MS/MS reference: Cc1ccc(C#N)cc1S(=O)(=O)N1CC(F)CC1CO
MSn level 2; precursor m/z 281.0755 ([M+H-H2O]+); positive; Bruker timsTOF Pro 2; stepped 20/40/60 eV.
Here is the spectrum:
{"peaks": {"63.0237": 0.03, "80.0503": 0.04, "82.0650": [0.04, "C5H8N+"], "89.0388": [0.54, "C7H5+"], "90.0340": 0.02, "116.0497": [1.00, "C8H6N+"], "144.0562": 0.09, "180.0124": [0.14, "C8H6NO2S+"], "261.0684": [0.04, "C13H13N2O2S+"], "281.0758": [0.21, "C13H14FN2O2S+"]}}
